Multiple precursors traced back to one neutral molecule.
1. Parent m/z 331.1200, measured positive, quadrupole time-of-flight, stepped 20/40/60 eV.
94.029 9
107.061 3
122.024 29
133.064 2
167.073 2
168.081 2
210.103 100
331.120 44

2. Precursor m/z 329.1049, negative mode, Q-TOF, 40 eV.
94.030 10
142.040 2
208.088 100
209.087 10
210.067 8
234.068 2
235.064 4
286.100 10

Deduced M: 330.1127 from 331.1200 as [M+H]+; 330.1122 from 329.1049 as [M-H]-.
Formula: C19H14N4O2
Fragments: from the [M+H]+ precursor, 210.103 C13H12N3+; 122.024 C6H4NO2+; 94.029 C5H4NO+
Smiles: O=C(Nc1nc2ccccc2n1-c1ccccc1)c1ccc(O)nc1
